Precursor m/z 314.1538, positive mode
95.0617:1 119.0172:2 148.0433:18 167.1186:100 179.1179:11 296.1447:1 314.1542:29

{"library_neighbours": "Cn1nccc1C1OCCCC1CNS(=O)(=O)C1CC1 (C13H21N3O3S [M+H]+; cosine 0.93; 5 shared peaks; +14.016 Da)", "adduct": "[M+H-CH3OH]+", "candidate_formulas": "C13H21F2N7O2 (+0.8 ppm), C15H27N3O4S (+1.5 ppm), C14H30Cl2FN3O (-6.5 ppm); 46 CHNOPSFCl formulas within 10 ppm", "formula": "C15H27N3O4S", "precursor_ion": "C14H24N3O3S+", "smiles": "COC(C)(C)CS(=O)(=O)NCC1CCCOC1c1ccnn1C", "instrument": "Bruker timsTOF Pro 2", "collision_energy": "20 eV"}
